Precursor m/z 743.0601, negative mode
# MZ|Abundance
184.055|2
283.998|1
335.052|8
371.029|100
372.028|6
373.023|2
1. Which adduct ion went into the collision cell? [2M-H]-
2. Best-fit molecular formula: C15H14ClFN2O4S
3. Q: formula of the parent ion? C30H27Cl2F2N4O8S2-
4. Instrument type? Bruker timsTOF Pro 2
5. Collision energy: stepped 20/40/60 eV
6. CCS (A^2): 244.7
